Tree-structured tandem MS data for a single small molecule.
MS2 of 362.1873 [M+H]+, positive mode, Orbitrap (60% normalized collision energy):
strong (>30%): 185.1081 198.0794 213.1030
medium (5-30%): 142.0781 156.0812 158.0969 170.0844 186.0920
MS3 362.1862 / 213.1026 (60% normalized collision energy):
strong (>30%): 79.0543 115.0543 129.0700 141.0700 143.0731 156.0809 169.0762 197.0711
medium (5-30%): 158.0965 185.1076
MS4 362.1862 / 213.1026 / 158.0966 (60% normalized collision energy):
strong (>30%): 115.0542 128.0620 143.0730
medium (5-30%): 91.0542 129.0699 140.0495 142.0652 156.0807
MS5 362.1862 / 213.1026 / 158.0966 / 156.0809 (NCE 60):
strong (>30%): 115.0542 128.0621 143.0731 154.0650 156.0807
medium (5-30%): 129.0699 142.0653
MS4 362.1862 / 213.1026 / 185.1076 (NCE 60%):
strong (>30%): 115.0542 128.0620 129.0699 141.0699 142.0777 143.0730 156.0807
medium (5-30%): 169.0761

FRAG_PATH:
C22H24N3O2+, minus C9H11NO gives C13H13N2O+, minus C2HNO gives C11H12N+, minus H2 gives C11H10N+
C22H24N3O2+, minus C9H11NO gives C13H13N2O+, minus CO gives C12H13N2+
1. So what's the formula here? C22H23N3O2
2. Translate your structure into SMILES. CCN(C(=O)Cn1nc(-c2ccc(C)c(C)c2)ccc1=O)c1ccccc1
